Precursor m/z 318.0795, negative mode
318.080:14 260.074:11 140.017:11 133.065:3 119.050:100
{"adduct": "[M-H]-", "neutral_mass": "319.0878", "candidate_formulas": "C16H17NO4S (-3.3 ppm), C8H18FN3O7S (+5.7 ppm), C13H18FNO5S (-6.9 ppm); 59 CHNOPSFCl formulas within 10 ppm", "formula": "C16H17NO4S", "fragments": "260.074 C14H14NO2S-; 140.017 C6H6NOS-; 119.050 C8H7O-", "smiles": "CC(NC(=O)Cc1ccsc1)c1ccc(OCC(=O)O)cc1", "name": "2-(4-{1-[2-(thiophen-3-yl)acetamido]ethyl}phenoxy)acetic acid", "instrument": "Bruker timsTOF Pro 2", "collision_energy": "stepped 20/40/60 eV", "ccs": "195.2"}
